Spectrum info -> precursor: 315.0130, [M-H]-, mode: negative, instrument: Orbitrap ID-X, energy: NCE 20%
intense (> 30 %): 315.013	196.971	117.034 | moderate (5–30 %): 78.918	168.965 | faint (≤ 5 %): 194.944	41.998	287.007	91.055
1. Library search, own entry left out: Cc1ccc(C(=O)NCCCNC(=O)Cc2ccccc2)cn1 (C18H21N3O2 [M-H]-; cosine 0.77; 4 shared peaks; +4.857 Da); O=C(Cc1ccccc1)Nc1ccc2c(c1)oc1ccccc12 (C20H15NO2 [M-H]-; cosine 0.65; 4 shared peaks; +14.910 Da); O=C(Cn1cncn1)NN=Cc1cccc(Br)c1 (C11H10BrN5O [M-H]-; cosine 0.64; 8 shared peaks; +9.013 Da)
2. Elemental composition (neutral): C15H13BrN2O
3. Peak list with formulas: 196.971 C7H6BrN2-; 117.034 C8H5O-; 78.918 Br-; 41.998 CNO-
4. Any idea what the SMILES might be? O=C(Cc1ccccc1)NN=Cc1ccc(Br)cc1
